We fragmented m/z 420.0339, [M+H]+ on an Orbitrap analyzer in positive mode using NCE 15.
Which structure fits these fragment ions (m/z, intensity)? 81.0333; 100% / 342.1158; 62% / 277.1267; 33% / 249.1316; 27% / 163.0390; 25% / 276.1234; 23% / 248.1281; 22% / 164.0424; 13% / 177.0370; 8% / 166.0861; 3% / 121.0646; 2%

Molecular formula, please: C16H18ClNO6S2
Resolved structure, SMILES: COc1ccc(S(=O)(=O)N2CCC(S(=O)(=O)Cc3ccco3)C2)cc1Cl
